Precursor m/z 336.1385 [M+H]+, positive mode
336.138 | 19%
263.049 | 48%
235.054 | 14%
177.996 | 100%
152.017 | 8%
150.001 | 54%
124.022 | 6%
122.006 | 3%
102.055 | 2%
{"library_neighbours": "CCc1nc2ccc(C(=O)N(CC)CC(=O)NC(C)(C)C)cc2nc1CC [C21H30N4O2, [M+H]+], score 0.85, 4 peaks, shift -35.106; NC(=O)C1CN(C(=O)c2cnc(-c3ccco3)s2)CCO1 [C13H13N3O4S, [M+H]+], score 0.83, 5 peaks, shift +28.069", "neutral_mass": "335.1304", "formula": "C16H21N3O3S", "precursor_ion": "C16H22N3O3S+", "smiles": "CCN(CC(=O)NC(C)(C)C)C(=O)c1cnc(-c2ccco2)s1", "name": "N-tert-butyl-2-{N-ethyl-1-[2-(furan-2-yl)-1,3-thiazol-5-yl]formamido}acetamide", "instrument": "Bruker timsTOF Pro 2", "collision_energy": "20/40/60 eV combined", "ccs": "182.1"}
